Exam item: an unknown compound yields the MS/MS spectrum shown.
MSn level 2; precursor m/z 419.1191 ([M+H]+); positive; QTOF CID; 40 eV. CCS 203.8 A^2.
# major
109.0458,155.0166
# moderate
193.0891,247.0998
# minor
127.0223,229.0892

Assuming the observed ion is [M+H]+, M is 419.1191 - 1.0073 = 418.1118 Da.
232 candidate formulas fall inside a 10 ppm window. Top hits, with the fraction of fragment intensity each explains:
C12H19FN10O2S2 +0.1 ppm, 100%
C18H17F2N6O2P -0.1 ppm, 100%
C19H16F6N2O2 +0.5 ppm, 100%
C17H13F3N8O2 +1.1 ppm, 100%
C19H19FN4O4S +1.7 ppm, 100%
C19H16F6N2O2 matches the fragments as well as C19H19FN4O4S; still, the formula is C19H19FN4O4S (+1.7 ppm, RDBE 12).
Interpreting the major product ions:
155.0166 C7H7O2S+, loss of C12H13FN4O2
109.0458 C7H6F+, loss of C12H14N4O4S; fluorobenzyl
Which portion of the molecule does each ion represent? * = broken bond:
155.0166 *CS(=O)(=O)c1ccc(*)cc1
109.0458 *Cc1cccc(F)c1
We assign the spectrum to N-{1-[(3-fluorophenyl)methyl]-1H-1,2,4-triazol-3-yl}-3-(4-methoxybenzenesulfonyl)propanamide, formula C19H19FN4O4S, SMILES COc1ccc(S(=O)(=O)CCC(=O)Nc2ncn(Cc3cccc(F)c3)n2)cc1.
